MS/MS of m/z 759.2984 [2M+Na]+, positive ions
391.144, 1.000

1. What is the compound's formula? C18H22F2N2O4
2. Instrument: Bruker timsTOF Pro 2
3. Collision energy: 60 eV
4. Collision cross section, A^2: 269.9
